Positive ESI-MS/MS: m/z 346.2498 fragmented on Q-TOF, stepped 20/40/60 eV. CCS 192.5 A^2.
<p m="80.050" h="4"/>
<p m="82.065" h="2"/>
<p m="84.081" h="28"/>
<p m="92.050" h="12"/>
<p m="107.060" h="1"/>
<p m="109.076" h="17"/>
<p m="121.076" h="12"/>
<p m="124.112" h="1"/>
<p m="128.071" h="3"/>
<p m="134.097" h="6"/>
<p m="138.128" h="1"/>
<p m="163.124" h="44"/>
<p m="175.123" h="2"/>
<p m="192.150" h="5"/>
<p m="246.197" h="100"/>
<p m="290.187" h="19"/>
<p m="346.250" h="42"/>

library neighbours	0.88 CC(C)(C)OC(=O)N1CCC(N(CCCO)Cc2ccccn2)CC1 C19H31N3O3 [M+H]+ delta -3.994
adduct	[M+H]+
neutral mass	345.2416
formula	C20H31N3O2
smiles	c1(CN(CC2CC2)C2CCN(C(=O)OC(C)(C)C)CC2)ccccn1
